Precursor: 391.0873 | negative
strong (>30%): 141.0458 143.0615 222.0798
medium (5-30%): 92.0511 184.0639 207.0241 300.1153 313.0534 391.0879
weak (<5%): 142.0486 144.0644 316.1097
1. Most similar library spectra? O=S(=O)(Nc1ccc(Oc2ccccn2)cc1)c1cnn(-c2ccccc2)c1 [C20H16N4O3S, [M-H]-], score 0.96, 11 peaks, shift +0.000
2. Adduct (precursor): [M-H]-
3. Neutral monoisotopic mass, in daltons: 392.0943
4. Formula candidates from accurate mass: C20H16N4O3S (+0.7 ppm), C11H20Cl2F2N6O3 (+1.0 ppm), C9H16ClF3N8O4 (+2.7 ppm); 185 CHNOPSFCl formulas within 10 ppm
5. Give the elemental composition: C20H16N4O3S
6. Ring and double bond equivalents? 15
7. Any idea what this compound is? 1-phenyl-N-[4-(pyridin-4-yloxy)phenyl]-1H-pyrazole-4-sulfonamide
8. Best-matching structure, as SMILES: O=S(=O)(Nc1ccc(Oc2ccncc2)cc1)c1cnn(-c2ccccc2)c1
9. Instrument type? Bruker timsTOF Pro 2
10. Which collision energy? 40 eV
11. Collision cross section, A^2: 197.1
